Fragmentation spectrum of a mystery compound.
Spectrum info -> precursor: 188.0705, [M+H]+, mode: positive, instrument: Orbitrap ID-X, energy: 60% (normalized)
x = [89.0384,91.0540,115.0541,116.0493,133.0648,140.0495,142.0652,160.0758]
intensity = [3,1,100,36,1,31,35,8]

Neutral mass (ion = [M+H]+): 188.0705 - 1.0073 = 187.0632 Da.
5 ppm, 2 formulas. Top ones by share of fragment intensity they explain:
C11H9NO2 -0.6 ppm, 100%
C6H10ClN5 +4.0 ppm, 0%
The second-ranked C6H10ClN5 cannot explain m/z 142.0652, whereas C11H9NO2 assigns it as C10H8N+.
The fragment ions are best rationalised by C11H9NO2 (delta -0.6 ppm, RDBE 8).
Main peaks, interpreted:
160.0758 C10H10NO+, loss of carbon monoxide (CO)
142.0652 C10H8N+, loss of formic acid (or H2O + CO) (CH2O2)
140.0495 C10H6N+, loss of CH4O2
Substructures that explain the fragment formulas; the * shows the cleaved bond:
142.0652 *c1cc(C)c2ccccc2n1
140.0495 *c1cc(C)c2ccccc2n1
Our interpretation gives 4-methylquinoline-2-carboxylic acid (C11H9NO2): Cc1cc(C(=O)O)nc2ccccc12
